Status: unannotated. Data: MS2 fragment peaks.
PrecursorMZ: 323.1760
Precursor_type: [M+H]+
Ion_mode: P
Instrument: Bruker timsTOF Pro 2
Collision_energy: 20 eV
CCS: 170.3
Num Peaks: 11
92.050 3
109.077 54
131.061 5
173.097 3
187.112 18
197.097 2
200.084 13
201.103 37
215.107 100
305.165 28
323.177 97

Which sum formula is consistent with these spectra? C20H22N2O2. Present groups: amide, benzene ring, pyridine. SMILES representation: Cc1cc2c(cc1C)C1(CCO2)CC1C(=O)NCc1ccccn1. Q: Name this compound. (2'R,4S)-6,7-dimethyl-N-[(pyridin-2-yl)methyl]-2,3-dihydrospiro[1-benzopyran-4,1'-cyclopropane]-2'-carboxamide.
